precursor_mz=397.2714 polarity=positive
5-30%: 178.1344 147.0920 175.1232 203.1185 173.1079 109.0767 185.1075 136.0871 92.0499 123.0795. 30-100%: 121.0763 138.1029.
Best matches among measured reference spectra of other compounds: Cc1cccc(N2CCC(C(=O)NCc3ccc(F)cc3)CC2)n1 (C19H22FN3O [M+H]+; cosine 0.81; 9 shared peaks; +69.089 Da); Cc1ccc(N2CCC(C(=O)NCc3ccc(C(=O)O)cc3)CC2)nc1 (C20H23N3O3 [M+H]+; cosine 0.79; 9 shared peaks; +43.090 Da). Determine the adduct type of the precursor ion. [M+H]+. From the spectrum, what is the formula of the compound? C22H32N6O. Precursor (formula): C22H33N6O+. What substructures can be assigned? amide; pyridine; piperidine. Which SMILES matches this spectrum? CCC(NC(=O)C1CCN(c2ccc(C)cn2)CC1)c1nnc2n1CCCCC2. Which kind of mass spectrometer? Bruker timsTOF Pro 2. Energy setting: 60 eV. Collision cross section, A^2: 193.3.
